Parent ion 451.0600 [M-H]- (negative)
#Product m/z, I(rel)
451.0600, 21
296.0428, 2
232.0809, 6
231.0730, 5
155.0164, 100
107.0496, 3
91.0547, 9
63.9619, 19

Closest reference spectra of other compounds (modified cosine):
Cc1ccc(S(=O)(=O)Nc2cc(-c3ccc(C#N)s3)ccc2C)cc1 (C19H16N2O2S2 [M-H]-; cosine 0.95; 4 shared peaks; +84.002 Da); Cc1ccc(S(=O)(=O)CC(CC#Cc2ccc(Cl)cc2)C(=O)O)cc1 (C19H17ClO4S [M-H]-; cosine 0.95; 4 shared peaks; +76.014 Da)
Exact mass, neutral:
452.0676
Proposed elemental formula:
C20H18F2N2O4S2
Best-matching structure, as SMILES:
Cc1ccc(S(=O)(=O)Nc2cc(F)c(F)cc2NS(=O)(=O)c2ccc(C)cc2)cc1
Which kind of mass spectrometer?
Orbitrap ID-X
CE:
merged NCE 20/45/60
